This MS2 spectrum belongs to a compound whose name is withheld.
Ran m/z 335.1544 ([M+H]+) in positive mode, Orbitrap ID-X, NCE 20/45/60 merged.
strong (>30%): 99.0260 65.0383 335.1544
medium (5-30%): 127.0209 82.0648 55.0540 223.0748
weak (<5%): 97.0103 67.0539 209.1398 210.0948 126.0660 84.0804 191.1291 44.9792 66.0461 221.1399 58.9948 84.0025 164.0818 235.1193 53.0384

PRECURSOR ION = C16H23N4O2S+
FRAGMENTS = 127.0209 C6H7OS+; 99.0260 C5H7S+; 65.0383 C5H5+
DIAGNOSTIC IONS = 84.0804 = tetrahydropyridinium (piperidine type)
FORMULA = C16H22N4O2S
RDBE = 8
SMILES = O=C(N1CCC(n2nc(C3CC3)[nH]c2=O)CC1)C12CSC(C1)C2
